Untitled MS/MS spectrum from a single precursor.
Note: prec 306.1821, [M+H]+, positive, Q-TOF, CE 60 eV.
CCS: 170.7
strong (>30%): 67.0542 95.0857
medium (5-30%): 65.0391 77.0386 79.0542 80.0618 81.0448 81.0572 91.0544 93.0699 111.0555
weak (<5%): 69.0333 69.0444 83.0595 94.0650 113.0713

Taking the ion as [M+H]+, the neutral mass is 306.1821 - 1.0073 = 305.1748 Da.
Against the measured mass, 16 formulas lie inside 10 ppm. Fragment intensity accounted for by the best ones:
C9H23N9OS +0.6 ppm, 100%
C16H23N3O3 +2.9 ppm, 100%
C14H20FN7 -5.2 ppm, 100%
Explained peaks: C16H23N3O3 ties C14H20FN7. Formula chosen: C16H23N3O3 (+2.9 ppm, RDBE 7).
Assigned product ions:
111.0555 C5H7N2O+, loss of C11H17NO2
95.0857 C7H11+, loss of C9H13N3O3
93.0699 C7H9+, loss of C9H15N3O3
91.0544 C7H7+, loss of C9H17N3O3
81.0572 C5H7N+, loss of C11H17N2O3
81.0448 C4H5N2+, loss of C12H19NO3
77.0386 C6H5+, loss of C10H19N3O3
67.0542 C5H7+, loss of C11H17N3O3
65.0391 C5H5+, loss of C11H19N3O3
Substructure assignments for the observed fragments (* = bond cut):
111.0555 *Cc1nc(CC)no1
95.0857 *C1CC=CCC1C
93.0699 *C1CC=CCC1C
77.0386 *C1CC=CCC1*
Formula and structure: C16H23N3O3; CCc1noc(COC2CN(C(=O)C3CC=CCC3C)C2)n1
